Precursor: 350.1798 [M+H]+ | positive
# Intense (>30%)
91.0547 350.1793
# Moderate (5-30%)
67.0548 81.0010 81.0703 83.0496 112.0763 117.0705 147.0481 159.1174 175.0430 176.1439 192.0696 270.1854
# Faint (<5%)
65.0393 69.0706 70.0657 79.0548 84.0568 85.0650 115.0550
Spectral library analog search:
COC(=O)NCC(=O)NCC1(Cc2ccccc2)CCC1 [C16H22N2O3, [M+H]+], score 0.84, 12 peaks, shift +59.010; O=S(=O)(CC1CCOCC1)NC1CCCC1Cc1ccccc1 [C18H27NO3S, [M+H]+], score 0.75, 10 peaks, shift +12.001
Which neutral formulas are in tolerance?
C16H28FNO4S (+0.6 ppm), C17H21F2N5O (+3.2 ppm), C19H27NO3S (+3.9 ppm), C16H31NO3S2 (-5.8 ppm); 35 CHNOPSFCl formulas within 10 ppm
Write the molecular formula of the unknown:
C19H27NO3S
Fragment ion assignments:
270.1854 C18H24NO+; 176.1439 C12H18N+; 175.0430 C7H11O3S+; 147.0481 C6H11O2S+; 117.0705 C9H9+; 91.0547 C7H7+; 81.0703 C6H9+; 81.0010 CH5O2S+
Resolved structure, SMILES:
C(c1ccccc1)C1(CNC(=O)CC2(CS(C)(=O)=O)CC2)CCC1
MS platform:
Bruker timsTOF Pro 2
CE:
stepped 20/40/60 eV
CCS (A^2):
179.2
